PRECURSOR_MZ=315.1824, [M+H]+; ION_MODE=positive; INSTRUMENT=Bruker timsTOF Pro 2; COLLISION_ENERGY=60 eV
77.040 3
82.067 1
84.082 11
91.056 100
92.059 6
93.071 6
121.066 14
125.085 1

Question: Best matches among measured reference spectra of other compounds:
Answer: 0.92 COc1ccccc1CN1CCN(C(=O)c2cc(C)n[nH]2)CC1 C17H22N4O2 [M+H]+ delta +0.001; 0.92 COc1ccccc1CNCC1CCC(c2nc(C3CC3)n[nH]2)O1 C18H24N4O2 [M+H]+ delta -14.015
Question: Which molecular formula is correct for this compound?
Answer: C17H22N4O2
Question: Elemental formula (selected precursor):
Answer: C17H23N4O2+
Question: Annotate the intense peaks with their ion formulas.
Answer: 121.066 C8H9O+, 93.071 C7H9+, 91.056 C7H7+, 84.082 C5H10N+, 77.040 C6H5+
Question: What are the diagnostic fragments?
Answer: 91.056 = benzyl/tropylium; 77.040 = phenyl
Question: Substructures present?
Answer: amide, methoxy, benzene ring, pyrrolidine
Question: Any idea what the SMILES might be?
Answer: COc1ccccc1CCC(=O)N1CCCC1Cn1ccnn1
